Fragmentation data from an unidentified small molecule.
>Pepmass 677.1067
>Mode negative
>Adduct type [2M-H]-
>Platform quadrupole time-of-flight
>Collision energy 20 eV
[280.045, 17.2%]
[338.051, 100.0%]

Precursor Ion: C30H27F2N2O10S2-
Fragments: 338.051 C15H13FNO5S-; 280.045 C13H11FNO3S-
Formula: C15H14FNO5S
Smiles: Cc1ccc(F)c(NS(=O)(=O)c2ccc(OCC(=O)O)cc2)c1
